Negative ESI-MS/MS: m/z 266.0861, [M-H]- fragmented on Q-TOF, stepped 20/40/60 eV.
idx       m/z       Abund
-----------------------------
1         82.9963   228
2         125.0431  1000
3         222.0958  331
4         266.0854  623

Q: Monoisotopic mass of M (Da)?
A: 267.0929
Q: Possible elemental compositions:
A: C13H17NO3S (+1.7 ppm), C11H19F2NS2 (+2.5 ppm), C9H16F2N3O2P (-5.4 ppm), C12H20Cl2FN (-8.6 ppm); 16 CHNOPSFCl formulas within 10 ppm
Q: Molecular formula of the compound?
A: C13H17NO3S
Q: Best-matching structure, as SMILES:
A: CC(C)c1ccsc1C(=O)N1CCC(C(=O)O)C1
Q: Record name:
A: 1-[3-(propan-2-yl)thiophene-2-carbonyl]pyrrolidine-3-carboxylic acid
